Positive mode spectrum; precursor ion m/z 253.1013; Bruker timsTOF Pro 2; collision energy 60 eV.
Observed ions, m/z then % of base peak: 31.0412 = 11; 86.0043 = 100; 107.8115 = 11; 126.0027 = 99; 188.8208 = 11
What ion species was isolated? [M+H-CH3OH]+
Elemental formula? C13H20N2O3S
SMILES: COCc1ncsc1C(=O)NC1CCCCC1OC
